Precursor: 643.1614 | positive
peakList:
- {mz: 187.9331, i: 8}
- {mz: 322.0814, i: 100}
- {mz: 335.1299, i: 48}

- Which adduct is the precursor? [2M+H]+
- Which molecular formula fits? C16H16ClNO4
- Instrument: Bruker timsTOF Pro 2
- CE: 20 eV
- Collision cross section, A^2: 238.7
